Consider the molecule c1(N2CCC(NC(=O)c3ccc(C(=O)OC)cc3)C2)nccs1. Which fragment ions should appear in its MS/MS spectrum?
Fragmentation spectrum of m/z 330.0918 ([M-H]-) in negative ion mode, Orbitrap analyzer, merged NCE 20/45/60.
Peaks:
<mz>330.0916 218.0813 178.0506 177.0547 121.0288 120.0209 99.0016 97.9938 41.9980</mz>
<height>100 8 2 8 51 8 13 6 9</height>
